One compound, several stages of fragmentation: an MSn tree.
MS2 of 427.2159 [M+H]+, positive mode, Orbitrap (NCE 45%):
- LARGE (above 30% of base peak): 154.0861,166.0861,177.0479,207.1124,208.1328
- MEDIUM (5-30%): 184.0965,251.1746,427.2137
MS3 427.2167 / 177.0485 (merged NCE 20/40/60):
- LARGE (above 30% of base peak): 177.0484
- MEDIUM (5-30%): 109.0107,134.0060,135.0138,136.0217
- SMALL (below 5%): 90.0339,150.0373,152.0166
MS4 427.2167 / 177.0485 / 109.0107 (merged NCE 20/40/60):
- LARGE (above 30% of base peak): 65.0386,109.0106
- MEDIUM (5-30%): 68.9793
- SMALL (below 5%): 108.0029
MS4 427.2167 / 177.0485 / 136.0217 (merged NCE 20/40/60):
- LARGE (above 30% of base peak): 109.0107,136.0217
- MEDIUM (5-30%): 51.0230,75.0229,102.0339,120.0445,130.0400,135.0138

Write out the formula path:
C23H31N4O2S+, minus C14H22N2O2 gives C9H9N2S+, minus C2H3N gives C7H6NS+
formula	C23H30N4O2S
class	Organoheterocyclic compounds > Diazinanes > Piperazines
name	Perospirone
smiles	O=C1C2CCCCC2C(=O)N1CCCCN1CCN(c2nsc3ccccc23)CC1
